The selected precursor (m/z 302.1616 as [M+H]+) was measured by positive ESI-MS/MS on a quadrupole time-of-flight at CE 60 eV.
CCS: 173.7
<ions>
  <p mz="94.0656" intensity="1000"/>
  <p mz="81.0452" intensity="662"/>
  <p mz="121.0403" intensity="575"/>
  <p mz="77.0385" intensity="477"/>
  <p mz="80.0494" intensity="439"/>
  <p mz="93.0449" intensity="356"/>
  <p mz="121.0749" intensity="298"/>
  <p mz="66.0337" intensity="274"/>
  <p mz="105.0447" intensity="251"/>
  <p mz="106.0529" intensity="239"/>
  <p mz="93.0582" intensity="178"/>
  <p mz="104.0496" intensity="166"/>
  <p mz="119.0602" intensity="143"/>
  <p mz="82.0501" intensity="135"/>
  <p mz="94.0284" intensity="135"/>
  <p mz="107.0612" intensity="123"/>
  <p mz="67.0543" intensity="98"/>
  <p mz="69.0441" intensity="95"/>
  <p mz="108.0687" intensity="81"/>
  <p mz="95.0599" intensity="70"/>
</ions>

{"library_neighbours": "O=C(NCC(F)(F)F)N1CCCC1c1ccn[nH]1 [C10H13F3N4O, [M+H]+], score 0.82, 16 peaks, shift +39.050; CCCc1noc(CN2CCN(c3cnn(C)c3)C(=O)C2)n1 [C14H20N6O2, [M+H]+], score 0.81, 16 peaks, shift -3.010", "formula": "C15H19N5O2", "fragments": "121.0403 C6H5N2O+; 94.0656 C6H8N+; 81.0452 C4H5N2+", "smiles": "Cc1ncncc1C(=O)NCC1CCCOC1c1cn[nH]c1"}
